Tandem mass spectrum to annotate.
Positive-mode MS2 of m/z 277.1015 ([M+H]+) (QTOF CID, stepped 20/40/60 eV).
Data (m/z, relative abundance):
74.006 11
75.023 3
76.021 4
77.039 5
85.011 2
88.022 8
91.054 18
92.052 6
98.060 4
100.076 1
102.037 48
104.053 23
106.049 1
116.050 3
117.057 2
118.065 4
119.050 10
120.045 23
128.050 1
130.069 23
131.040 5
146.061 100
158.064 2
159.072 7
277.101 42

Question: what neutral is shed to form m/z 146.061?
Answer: C5H9NOS
Question: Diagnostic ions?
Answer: 77.039 = phenyl
Question: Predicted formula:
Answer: C14H16N2O2S
Question: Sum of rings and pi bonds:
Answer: 8
Question: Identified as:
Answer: 2-{[1-oxo-1-(thiomorpholin-4-yl)propan-2-yl]oxy}benzonitrile
Question: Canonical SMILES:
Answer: CC(Oc1ccccc1C#N)C(=O)N1CCSCC1
